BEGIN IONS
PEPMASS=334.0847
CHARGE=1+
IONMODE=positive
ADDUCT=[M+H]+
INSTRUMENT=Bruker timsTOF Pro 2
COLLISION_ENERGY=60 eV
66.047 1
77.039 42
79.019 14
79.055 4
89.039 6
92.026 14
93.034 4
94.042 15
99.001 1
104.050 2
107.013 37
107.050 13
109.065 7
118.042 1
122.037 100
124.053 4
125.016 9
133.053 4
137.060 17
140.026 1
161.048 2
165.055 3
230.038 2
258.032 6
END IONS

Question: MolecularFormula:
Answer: C17H16ClNO4
Question: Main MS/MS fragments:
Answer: 137.060 C8H9O2+; 107.050 C7H7O+; 77.039 C6H5+
Question: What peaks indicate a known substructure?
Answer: 125.016 = chlorobenzyl; 77.039 = phenyl
Question: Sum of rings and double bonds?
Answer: 10
Question: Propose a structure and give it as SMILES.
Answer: COc1cc(OC)cc(C(=O)Nc2cc(Cl)cc3c2OCC3)c1
